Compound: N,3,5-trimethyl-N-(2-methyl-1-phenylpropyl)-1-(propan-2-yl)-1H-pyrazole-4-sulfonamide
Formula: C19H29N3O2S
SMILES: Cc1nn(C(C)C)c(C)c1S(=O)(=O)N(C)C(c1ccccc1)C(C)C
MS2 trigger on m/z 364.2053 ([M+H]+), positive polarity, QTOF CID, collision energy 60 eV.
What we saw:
91.0548/65  93.9965/15  95.0609/21  96.0689/28  97.0767/95  105.0708/6  111.0558/27  123.0668/2  129.0127/2  138.1165/4  141.0123/21  159.0230/100  161.0386/2  190.0652/36
Ion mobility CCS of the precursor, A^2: 181.9
